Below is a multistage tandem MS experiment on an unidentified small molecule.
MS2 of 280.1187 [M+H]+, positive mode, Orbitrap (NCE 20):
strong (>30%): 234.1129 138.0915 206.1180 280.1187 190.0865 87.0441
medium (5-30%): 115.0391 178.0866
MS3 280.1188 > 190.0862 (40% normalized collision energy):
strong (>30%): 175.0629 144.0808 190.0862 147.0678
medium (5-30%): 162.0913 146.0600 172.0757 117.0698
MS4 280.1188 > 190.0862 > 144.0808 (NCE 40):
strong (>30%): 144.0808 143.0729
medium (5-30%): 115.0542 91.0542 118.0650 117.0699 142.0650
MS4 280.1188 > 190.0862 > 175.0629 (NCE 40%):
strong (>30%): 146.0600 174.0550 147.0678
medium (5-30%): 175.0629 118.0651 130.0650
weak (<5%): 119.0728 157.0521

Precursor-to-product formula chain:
C14H18NO5+ -(C3H6O3)-> C11H12NO2+ -(CH2O2)-> C10H10N+
C14H18NO5+ -(C3H6O3)-> C11H12NO2+ -(CH3)-> C10H9NO2+
FORMULA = C14H17NO5
SMILES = Cc1ccc(NC(=O)C2CCC(C(=O)O)O2)c(C)c1O
